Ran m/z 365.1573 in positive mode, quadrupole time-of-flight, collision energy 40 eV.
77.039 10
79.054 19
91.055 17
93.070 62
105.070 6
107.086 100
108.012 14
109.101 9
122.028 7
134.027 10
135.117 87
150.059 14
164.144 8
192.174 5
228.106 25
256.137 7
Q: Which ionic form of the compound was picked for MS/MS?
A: [M+H]+
Q: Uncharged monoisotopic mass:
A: 364.1490
Q: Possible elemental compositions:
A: C14H24F4O6 (-2.4 ppm), C15H28N2O4S2 (+2.7 ppm), C20H26Cl2N2 (+7.5 ppm), C18H22F2N4S (-9.1 ppm); 85 CHNOPSFCl formulas within 10 ppm
Q: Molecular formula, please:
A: C15H28N2O4S2
Q: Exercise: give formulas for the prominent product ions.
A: 228.106 C11H18NO2S+; 135.117 C10H15+; 107.086 C8H11+; 93.070 C7H9+; 79.054 C6H7+
Q: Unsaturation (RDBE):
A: 3
Q: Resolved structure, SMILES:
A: CN(C)S(=O)(=O)CCCN1C2CC3CCC2(CS1(=O)=O)C3(C)C
